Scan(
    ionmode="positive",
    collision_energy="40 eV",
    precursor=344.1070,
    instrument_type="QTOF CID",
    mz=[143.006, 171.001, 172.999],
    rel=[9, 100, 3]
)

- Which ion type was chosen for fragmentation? [M+H]+
- what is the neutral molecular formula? C16H19ClFNO4
- Proposed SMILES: Cc1cc(C(=O)N(CCC(=O)O)C2CCOCC2)c(Cl)cc1F
